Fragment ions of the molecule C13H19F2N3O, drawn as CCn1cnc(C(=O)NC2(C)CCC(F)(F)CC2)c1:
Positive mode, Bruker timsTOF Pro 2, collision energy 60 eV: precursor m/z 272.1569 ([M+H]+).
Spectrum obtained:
77.040 60
91.055 77
93.071 57
95.025 999
113.077 28
123.056 815
